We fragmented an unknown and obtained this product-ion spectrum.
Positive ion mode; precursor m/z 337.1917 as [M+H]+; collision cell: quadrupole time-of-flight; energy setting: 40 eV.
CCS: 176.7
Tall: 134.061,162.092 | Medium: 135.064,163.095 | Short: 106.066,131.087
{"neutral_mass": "336.1838", "precursor_ion": "C21H25N2O2+", "fragments": "162.092 C10H12NO+; 134.061 C8H8NO+; 106.066 C7H8N+", "formula": "C21H24N2O2", "rdbe": "11", "groups": "amide, benzene ring, pyridine", "smiles": "O=C(NC1CCCOC1c1ccncc1)C1(Cc2ccccc2)CC1"}
